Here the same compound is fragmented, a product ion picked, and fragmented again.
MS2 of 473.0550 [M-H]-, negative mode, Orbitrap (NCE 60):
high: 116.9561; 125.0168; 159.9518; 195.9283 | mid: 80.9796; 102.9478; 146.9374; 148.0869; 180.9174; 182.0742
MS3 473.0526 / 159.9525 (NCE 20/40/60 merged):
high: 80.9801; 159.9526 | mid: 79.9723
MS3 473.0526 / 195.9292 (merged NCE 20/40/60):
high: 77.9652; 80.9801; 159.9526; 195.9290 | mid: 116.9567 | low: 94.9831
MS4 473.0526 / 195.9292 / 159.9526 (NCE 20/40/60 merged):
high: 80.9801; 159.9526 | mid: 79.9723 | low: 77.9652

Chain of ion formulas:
C18H22ClN4O3S3-, minus C14H20ClN3OS gives C4H2NO2S2-
C18H22ClN4O3S3-, minus C14H19N3OS gives C4H3ClNO2S2-, minus ClH gives C4H2NO2S2-
- Anyone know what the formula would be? C18H23ClN4O3S3
- Elucidated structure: C(=O)(Nc1nc2c(s1)CN(CC)CC2)C1CCN(S(=O)(=O)c2ccc(Cl)s2)CC1
